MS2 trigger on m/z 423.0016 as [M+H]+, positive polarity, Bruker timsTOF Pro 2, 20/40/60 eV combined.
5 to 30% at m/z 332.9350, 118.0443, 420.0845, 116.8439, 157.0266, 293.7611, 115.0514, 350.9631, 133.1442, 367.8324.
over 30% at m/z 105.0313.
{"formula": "C17H15BrN2O4S", "groups": "sulfonamide, benzene ring, aryl bromide", "smiles": "CCOc1cccc(S(=O)(=O)Nc2noc(-c3ccccc3)c2Br)c1"}
